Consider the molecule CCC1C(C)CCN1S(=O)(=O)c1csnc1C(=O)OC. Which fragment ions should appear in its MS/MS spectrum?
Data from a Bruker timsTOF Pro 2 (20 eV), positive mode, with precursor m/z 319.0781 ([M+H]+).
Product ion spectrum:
Abundant, >30%: [234.985, 205.959]
Less abundant, 5-30%: [319.079, 222.985, 97.102]
Low abundance, <5%: [287.052]
Collision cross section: 161.7
